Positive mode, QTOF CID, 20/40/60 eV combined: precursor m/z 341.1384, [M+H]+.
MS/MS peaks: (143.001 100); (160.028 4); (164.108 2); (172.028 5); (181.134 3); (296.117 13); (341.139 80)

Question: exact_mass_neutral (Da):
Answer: 340.1302
Question: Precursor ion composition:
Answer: C15H22ClN4O3+
Question: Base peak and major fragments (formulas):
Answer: 296.117 C14H19ClN3O2+; 172.028 C6H7ClN3O+; 160.028 C5H7ClN3O+; 143.001 C5H4ClN2O+
Question: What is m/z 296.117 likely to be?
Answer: C14H19ClN3O2+
Question: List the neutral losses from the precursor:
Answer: CH3NO (formamide (or NH3 + CO)) to 296.117
Question: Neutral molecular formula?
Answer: C15H21ClN4O3
Question: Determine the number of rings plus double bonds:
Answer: 7
Question: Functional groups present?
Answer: amide, piperidine, pyrazole, aryl chloride
Question: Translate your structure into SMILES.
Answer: Cn1cc(Cl)c(C(=O)N2CCC(C3CCC(C(N)=O)O3)CC2)n1
Question: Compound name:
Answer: (2R,5S)-5-[1-(4-chloro-1-methyl-1H-pyrazole-3-carbonyl)piperidin-4-yl]oxolane-2-carboxamide
